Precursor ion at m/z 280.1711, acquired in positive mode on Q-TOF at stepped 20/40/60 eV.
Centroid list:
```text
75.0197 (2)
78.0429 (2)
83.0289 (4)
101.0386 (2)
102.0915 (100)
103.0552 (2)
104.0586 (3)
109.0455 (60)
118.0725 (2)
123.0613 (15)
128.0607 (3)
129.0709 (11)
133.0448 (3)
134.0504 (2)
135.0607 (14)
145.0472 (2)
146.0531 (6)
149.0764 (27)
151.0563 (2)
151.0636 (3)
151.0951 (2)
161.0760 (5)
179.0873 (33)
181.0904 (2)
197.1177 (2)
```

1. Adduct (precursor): [M+H]+
2. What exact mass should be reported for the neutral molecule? 279.1635
3. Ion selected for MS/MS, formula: C16H23FNO2+
4. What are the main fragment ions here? 179.0873 C11H12FO+, 161.0760 C11H10F+, 149.0764 C10H10F+, 146.0531 C10H7F+, 135.0607 C9H8F+, 123.0613 C8H8F+, 109.0455 C7H6F+, 102.0915 C5H12NO+
5. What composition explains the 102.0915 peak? C5H12NO+
6. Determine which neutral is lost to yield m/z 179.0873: C5H11NO
7. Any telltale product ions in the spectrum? 109.0455 = fluorobenzyl
8. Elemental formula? C16H22FNO2
9. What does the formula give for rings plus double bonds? 6
10. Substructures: amide; benzene ring; aryl fluoride
11. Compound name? N-[4-(3-fluorophenyl)oxan-4-yl]-3-methylbutanamide
12. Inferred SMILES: N(C(=O)CC(C)C)C1(c2cccc(F)c2)CCOCC1
